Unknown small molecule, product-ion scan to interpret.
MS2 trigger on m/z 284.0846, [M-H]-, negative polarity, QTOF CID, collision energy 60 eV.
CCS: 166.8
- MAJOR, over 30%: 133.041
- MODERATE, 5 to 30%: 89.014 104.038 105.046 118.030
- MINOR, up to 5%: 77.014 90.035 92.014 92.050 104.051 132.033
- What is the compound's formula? C15H12FN3O2
- SMILES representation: Cc1ccn(CC(=O)Nc2ccccc2F)c(=O)c1C#N
- Compound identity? 2-(3-cyano-4-methyl-2-oxo-1,2-dihydropyridin-1-yl)-N-(2-fluorophenyl)acetamide
